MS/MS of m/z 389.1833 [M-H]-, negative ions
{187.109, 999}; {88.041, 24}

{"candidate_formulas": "C19H26N4O5 (+0.7 ppm), C12H26N10O3S (-1.1 ppm), C15H32ClFN2O6 (-7.0 ppm); 88 CHNOPSFCl formulas within 10 ppm", "formula": "C19H26N4O5", "fragments": "187.109 C8H15N2O3-", "groups": "carboxylic acid, lactam, tertiary amine, urea, benzene ring, morpholine", "smiles": "CN(CC(=O)O)CC1CN(C(=O)NC2CC(=O)N(c3ccccc3)C2)CCO1", "instrument": "Bruker timsTOF Pro 2", "collision_energy": "40 eV", "ccs": "194.0"}
